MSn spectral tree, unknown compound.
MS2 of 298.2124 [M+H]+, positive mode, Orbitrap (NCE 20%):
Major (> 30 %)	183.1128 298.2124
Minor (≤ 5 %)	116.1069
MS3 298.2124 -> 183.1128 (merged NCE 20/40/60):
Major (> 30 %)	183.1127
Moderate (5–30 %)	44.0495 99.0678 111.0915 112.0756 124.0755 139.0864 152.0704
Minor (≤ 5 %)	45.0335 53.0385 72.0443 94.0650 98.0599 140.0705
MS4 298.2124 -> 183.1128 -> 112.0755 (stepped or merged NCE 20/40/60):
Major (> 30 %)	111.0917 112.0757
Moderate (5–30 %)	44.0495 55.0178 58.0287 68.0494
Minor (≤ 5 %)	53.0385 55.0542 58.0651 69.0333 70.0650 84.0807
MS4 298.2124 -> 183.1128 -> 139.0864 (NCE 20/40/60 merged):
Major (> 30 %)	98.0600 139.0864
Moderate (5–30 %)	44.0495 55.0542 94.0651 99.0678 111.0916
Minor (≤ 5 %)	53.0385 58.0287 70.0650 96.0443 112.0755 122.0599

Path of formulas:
C15H28N3O3+ -(C6H13NO)-> C9H15N2O2+ -(C3H5NO)-> C6H10NO+
C15H28N3O3+ -(C6H13NO)-> C9H15N2O2+ -(C2H4O)-> C7H11N2O+
FORMULA: C15H27N3O3
SMILES: CN1CCC(C(=O)NCCN2CCOCC2(C)C)CC1=O
